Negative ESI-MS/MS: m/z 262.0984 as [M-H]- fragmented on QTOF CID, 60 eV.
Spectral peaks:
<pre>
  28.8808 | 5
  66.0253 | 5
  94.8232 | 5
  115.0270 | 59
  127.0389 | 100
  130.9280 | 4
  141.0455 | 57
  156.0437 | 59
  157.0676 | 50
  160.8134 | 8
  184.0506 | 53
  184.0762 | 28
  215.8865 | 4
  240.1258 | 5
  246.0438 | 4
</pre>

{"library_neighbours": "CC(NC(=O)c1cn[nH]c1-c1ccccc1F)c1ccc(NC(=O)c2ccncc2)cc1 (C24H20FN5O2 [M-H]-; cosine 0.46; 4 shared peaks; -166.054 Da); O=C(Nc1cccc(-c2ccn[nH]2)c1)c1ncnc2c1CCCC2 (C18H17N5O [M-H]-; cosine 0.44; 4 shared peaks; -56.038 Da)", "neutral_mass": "263.1059", "candidate_formulas": "C16H13N3O (-0.7 ppm), C8H17N5O3S (+1.8 ppm), C15H18ClNO (-7.7 ppm); 15 CHNOPSFCl formulas within 10 ppm", "formula": "C16H13N3O", "rdbe": "12", "smiles": "c1ccc(C(=O)Nc2ccc(-c3cc[nH]n3)cc2)cc1"}
